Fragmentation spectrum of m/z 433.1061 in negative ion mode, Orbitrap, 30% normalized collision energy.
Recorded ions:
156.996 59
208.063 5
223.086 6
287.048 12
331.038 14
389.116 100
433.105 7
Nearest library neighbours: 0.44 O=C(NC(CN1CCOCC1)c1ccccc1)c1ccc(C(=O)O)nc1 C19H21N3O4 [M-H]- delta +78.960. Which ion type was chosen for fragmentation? [M-H]-. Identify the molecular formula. C20H22N2O7S. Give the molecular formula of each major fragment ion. 389.116 C19H21N2O5S-, 331.038 C15H11N2O5S-, 156.996 C6H5O3S-. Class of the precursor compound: Benzene and substituted derivatives / Benzoic acids and derivatives. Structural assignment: CC(C)(C)C(=O)Oc1ccc(S(=O)(=O)Nc2ccccc2C(=O)NCC(=O)O)cc1. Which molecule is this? Sivelestat.
